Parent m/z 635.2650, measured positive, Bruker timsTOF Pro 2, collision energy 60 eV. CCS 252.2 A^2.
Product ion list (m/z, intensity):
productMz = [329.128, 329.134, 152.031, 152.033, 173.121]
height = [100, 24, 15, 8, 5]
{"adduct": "[2M+Na]+", "formula": "C16H19FN2O3", "smiles": "COC(=O)CCNC(=O)N1CC=C(c2ccc(F)cc2)CC1"}
